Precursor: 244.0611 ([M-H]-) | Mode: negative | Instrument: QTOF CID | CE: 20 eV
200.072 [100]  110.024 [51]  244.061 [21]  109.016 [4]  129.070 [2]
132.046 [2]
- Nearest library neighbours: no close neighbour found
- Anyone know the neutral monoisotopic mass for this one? 245.0688
- Molecular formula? C13H11NO4
- Annotated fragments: 200.072 C12H10NO2-, 110.024 C5H4NO2-, 109.016 C5H3NO2-
- Functional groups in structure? carboxylic acid, amide, benzene ring, furan
- Record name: 3-{[(furan-2-yl)formamido]methyl}benzoic acid
- Proposed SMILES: O=C(O)c1cccc(CNC(=O)c2ccco2)c1
